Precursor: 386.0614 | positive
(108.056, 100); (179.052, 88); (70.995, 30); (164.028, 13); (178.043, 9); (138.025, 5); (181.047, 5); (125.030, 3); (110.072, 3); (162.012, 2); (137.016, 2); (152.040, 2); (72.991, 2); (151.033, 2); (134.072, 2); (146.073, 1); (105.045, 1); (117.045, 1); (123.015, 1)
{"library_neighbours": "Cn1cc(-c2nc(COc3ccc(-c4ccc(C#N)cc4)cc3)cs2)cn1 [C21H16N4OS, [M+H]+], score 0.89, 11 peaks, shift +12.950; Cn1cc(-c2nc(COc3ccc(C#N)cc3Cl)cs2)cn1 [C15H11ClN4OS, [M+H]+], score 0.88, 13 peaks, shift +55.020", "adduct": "[M+H]+", "formula": "C16H14F3N3OS2", "fragments": "178.043 C8H8N3S+, 164.028 C7H6N3S+", "rdbe": "10", "name": "2-(1-methyl-1H-pyrazol-4-yl)-4-({[4-(trifluoromethyl)phenyl]methanesulfinyl}methyl)-1,3-thiazole", "smiles": "Cn1cc(-c2nc(CS(=O)Cc3ccc(C(F)(F)F)cc3)cs2)cn1", "instrument": "Bruker timsTOF Pro 2", "collision_energy": "60 eV", "ccs": "172.4"}
